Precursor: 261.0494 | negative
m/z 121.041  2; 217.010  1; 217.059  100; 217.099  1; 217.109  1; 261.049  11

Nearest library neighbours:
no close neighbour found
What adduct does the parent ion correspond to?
[M-H]-
Neutral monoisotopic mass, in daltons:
262.0565
Assigned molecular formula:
C10H9F3N2O3
Major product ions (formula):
217.059 C9H8F3N2O-
Identify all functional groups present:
carboxylic acid; amide; pyridine; trifluoromethyl
Assigned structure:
O=C(O)c1cccc(C(=O)NCCC(F)(F)F)n1
Instrument:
Orbitrap ID-X
Collision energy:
NCE 15
